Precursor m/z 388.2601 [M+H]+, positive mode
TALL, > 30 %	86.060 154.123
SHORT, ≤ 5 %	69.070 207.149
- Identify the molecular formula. C22H33N3O3
- Which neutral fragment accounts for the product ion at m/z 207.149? C10H15NO2
- Predicted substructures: amide; tertiary amine; benzene ring; morpholine
- Candidate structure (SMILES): C(=O)(c1cc(NC(=O)C2COCCN2CC2CCC2)ccc1C)N(C)C(C)C
- Compound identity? 4-(cyclobutylmethyl)-N-{4-methyl-3-[methyl(propan-2-yl)carbamoyl]phenyl}morpholine-3-carboxamide
- MS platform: Bruker timsTOF Pro 2
- Which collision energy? 40 eV
- CCS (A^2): 198.3
